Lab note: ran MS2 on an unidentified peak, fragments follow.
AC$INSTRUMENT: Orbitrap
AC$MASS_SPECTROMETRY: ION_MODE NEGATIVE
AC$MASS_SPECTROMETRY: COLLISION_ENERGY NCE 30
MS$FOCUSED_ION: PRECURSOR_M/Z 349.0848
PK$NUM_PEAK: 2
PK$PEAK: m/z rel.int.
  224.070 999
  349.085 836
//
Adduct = [M-H]-
Formula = C19H15ClN4O
Smiles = c1(Cl)cccc(Cn2cc(-c3ccc4c(N)n[nH]c4c3)ccc2=O)c1
